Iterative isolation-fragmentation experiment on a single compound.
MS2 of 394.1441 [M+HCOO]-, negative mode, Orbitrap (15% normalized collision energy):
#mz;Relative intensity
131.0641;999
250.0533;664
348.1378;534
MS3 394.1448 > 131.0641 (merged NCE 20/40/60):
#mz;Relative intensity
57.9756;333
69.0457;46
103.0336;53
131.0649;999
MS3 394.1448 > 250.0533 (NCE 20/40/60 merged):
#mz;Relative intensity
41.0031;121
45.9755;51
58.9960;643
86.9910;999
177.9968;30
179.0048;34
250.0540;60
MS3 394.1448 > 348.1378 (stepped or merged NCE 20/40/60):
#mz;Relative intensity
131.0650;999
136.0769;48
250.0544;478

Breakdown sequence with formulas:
C18H24N3O5S- -(C13H13NO5)-> C5H11N2S-
C18H24N3O5S- -(C6H12N2O2)-> C12H12NO3S-
C18H24N3O5S- -(CH2O2)-> C17H22N3O3S-
Question: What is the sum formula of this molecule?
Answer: C17H23N3O3S
Question: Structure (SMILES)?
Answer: C1(=O)CC(C(=O)Nc2cccc(OCC)c2)SC(=NCC)N1CC
Question: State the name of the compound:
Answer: N-(3-ethoxyphenyl)-3-ethyl-2-(ethylimino)-4-oxo-1,3-thiazinane-6-carboxamide
